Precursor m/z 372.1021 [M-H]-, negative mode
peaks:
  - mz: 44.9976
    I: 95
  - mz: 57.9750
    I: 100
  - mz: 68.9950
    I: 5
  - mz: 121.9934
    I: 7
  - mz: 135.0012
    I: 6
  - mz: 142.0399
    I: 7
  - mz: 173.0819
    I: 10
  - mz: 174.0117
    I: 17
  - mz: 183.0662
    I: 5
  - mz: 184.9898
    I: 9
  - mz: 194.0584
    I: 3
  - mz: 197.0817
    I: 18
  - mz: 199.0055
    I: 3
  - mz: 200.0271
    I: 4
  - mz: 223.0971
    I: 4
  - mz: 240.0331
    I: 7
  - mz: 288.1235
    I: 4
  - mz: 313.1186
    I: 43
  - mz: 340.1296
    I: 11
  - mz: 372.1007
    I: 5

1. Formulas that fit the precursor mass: C18H19N3O4S (-0.7 ppm), C19H15N7S (-4.3 ppm), C10H18ClF2N7O4 (+4.5 ppm); 59 CHNOPSFCl formulas within 5 ppm
2. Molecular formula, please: C19H15N7S
3. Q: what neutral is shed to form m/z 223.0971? C6H3N3S
4. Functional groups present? aniline nitrogen, benzene ring, pyrimidine
5. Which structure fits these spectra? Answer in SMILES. Cc1cccc(-c2nc3nc(C)cc(Nc4cccc5nsnc45)n3n2)c1
6. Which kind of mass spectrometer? Orbitrap ID-X
7. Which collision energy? NCE 60
